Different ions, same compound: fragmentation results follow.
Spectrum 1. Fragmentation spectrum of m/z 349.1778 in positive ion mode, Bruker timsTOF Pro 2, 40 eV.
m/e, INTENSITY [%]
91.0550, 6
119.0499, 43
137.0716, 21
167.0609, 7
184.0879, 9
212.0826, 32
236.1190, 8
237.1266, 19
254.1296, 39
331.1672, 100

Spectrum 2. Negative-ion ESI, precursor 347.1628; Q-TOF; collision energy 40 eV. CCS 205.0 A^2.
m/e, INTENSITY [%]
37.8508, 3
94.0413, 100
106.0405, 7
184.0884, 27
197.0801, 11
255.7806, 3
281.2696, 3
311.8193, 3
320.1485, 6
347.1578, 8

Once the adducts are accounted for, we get 348.1705 from 349.1778 as [M+H]+, 348.1701 from 347.1628 as [M-H]-.
Best-fit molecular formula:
C19H20N6O
Major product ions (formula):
from the [M+H]+ precursor, 331.1672 C19H19N6+, 254.1296 C15H16N3O+, 212.0826 C12H10N3O+, 184.0879 C11H10N3+, 119.0499 C8H7O+
Proposed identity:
N-{4H,5H,6H,7H-pyrazolo[1,5-a]pyridin-2-yl}-3-{[(pyrimidin-4-yl)amino]methyl}benzamide
Q: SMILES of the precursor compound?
O=C(Nc1cc2n(n1)CCCC2)c1cccc(CNc2ccncn2)c1
